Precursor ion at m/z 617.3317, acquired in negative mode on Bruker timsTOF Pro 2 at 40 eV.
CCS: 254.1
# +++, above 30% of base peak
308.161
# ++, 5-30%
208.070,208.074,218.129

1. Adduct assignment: [2M-H]-
2. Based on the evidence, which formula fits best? C15H23N3O4
3. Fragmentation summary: 308.161 C15H22N3O4-, 218.129 C12H16N3O-, 208.074 C9H10N3O3-
4. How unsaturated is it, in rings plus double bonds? 6
5. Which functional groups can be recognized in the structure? carboxylic acid; amide; pyrazole
6. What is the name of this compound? 1-(1,3-dimethyl-1H-pyrazole-5-amido)-3-ethoxy-2,2-dimethylcyclobutane-1-carboxylic acid
7. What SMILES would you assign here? CCOC1CC(NC(=O)c2cc(C)nn2C)(C(=O)O)C1(C)C
